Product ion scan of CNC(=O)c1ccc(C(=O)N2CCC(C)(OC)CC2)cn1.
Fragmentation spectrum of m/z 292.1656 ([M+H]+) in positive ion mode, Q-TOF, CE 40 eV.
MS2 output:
- high: 156.1023 [C8H14NO2+]
- mid: 274.1554 [C15H20N3O2+]	114.0553	88.0398	85.0654 [C5H9O+]
- low: 233.1292 [C13H17N2O2+]	147.0559 [C8H7N2O+]	124.0761 [C7H10NO+]	119.0607 [C7H7N2+]	82.0656 [C5H8N+]
